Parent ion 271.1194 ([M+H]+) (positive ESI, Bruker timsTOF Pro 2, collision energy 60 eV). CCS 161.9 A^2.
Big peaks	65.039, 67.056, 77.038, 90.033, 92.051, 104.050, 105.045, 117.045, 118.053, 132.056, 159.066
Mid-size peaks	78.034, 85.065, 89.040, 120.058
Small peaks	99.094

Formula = C14H14N4O2
Rdbe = 10
Name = 3-[5-(oxan-4-yl)-1,2,4-oxadiazol-3-yl]-1H-indazole
Smiles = c12ccccc1c(-c1noc(C3CCOCC3)n1)n[nH]2
